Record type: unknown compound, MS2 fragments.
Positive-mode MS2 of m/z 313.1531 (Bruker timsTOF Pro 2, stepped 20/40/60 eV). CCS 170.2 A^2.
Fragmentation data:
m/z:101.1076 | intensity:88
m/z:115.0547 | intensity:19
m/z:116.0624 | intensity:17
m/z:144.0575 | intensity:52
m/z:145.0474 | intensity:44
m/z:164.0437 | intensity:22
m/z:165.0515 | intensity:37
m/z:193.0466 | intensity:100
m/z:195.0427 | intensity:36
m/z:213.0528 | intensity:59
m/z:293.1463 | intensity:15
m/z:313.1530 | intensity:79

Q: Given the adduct [M+H]+, what is the neutral mass? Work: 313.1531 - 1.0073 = 312.1458 Da.
Within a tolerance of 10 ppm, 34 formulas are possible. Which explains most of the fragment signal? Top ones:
C11H17FN8O2 -0.1 ppm, 80%
C11H25N2O6P +2.6 ppm, 84%
C16H19F3N2O +2.8 ppm, 91%
C10H21FN4O6 +4.2 ppm, 77%
The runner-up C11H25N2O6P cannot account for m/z 293.1463, which C16H19F3N2O explains as C16H19F2N2O+.
Fragment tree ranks C16H19F3N2O first (+2.8 ppm, RDBE 7).
So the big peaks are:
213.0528 C11H8F3O+, loss of C5H12N2
193.0466 C11H7F2O+, loss of C5H13FN2
165.0515 C10H7F2+, loss of C6H13FN2O
144.0575 C10H8O+, loss of C6H12F3N2
101.1076 C5H13N2+, loss of C11H7F3O
These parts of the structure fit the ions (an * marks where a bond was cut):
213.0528 *C(=O)C1CC1c1ccccc1C(F)(F)F
144.0575 *C(=O)C1CC1c1ccccc1*
101.1076 *N1CCNCC1C
Conclusion: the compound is c1(C2CC2C(=O)N2CCNCC2C)ccccc1C(F)(F)F, formula C16H19F3N2O.
